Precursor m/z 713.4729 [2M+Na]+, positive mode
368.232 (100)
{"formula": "C20H31N3O2", "fragments": "368.232 C20H31N3NaO2+", "rdbe": "7", "instrument": "Bruker timsTOF Pro 2", "collision_energy": "40 eV", "ccs": "257.9"}
